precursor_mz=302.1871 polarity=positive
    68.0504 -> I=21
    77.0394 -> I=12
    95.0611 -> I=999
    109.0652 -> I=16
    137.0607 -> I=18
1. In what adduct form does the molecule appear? [M+H]+
2. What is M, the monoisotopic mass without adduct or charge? 301.1790
3. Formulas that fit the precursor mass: C14H24FN3O3 (-1.1 ppm), C9H25ClFN7O (+1.7 ppm), C17H23N3O2 (+2.6 ppm), C16H28ClNO2 (-3.4 ppm), C14H27N3O2S (-8.5 ppm); 15 CHNOPSFCl formulas within 10 ppm
4. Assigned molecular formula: C17H23N3O2
5. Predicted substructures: methoxy; tertiary amine; benzene ring; imidazole
6. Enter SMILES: COc1ccc2c(c1)OC(C)(C)CN(Cc1cn(C)cn1)C2
7. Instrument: Bruker timsTOF Pro 2
8. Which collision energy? 60 eV
9. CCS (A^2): 171.5
